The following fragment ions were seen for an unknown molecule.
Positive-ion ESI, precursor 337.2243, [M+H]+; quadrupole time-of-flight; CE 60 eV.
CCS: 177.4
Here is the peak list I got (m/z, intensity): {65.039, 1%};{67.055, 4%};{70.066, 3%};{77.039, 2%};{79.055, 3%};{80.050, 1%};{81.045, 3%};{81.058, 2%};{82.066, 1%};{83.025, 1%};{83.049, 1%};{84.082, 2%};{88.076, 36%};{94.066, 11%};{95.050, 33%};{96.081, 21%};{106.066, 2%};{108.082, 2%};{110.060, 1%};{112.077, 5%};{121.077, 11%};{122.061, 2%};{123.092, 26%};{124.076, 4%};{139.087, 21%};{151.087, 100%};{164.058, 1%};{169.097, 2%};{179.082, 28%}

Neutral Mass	336.2161
Formula	C17H28N4O3
Rdbe	6
Name	N-[2-methyl-2-(morpholin-4-yl)propyl]-2-[6-oxo-4-(propan-2-yl)-1,6-dihydropyrimidin-1-yl]acetamide
Smiles	C1COCCN1C(C)(C)CNC(=O)Cn1cnc(C(C)C)cc1=O
